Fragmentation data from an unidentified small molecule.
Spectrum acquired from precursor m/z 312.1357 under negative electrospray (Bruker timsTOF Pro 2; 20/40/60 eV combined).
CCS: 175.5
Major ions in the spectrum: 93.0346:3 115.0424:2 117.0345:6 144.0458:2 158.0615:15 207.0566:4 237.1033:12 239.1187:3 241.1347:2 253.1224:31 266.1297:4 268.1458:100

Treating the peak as [M-H]- leaves a neutral of 312.1357 + 1.0073 = 313.1430 Da.
Only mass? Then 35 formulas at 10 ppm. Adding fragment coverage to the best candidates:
C9H21ClFN7O2 +0.2 ppm, 95%
C8H21FN7O3P +0.7 ppm, 97%
C17H19N3O3 +1.1 ppm, 100%
C14H20FN3O4 -2.6 ppm, 94%
C11H20N7O2P +4.4 ppm, 100%
Result: C17H19N3O3 (+1.1 ppm, RDBE 10). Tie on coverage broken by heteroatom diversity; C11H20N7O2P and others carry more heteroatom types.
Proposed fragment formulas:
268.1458 C16H18N3O-, loss of carbon dioxide (CO2)
266.1297 C16H16N3O-, loss of formic acid (or H2O + CO) (CH2O2)
237.1033 C15H13N2O-, loss of C2H5NO2
158.0615 C10H8NO-, loss of C7H10N2O2
117.0345 C8H5O-, loss of C9H13N3O2
Pieces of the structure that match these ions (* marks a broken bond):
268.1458 *c1oc2ccccc2c1CN(C)Cc1cnn(CC)c1
266.1297 *c1oc2ccccc2c1CN(C)Cc1cnn(CC)c1
158.0615 *c1oc2ccccc2c1CN(*)C
117.0345 *c1oc2ccccc2c1*
Structure: CCn1cc(CN(C)Cc2c(C(=O)O)oc3ccccc23)cn1 (C17H19N3O3).
